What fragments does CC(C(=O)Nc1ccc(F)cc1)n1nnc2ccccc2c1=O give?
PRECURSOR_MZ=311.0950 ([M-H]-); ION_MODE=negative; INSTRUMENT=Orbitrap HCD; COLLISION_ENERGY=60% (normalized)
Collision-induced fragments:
[41.9981;20, 44.9978;5, 90.0344;48, 118.0293;48, 131.0371;100, 132.0323;91, 133.0401;22, 144.0448;3, 146.0353;56]
